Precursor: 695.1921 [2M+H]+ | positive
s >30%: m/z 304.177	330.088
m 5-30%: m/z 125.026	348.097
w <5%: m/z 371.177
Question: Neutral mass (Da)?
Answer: 347.0917
Question: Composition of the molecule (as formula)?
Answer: C16H14FN3O5
Question: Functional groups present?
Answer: carboxylic acid; amide; urea; benzene ring; furan; aryl fluoride
Question: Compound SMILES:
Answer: O=C(O)c1ccc(CNC(=O)c2cc(N3CCNC3=O)ccc2F)o1
Question: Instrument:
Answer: Bruker timsTOF Pro 2
Question: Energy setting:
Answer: 40 eV
Question: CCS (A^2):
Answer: 241.8
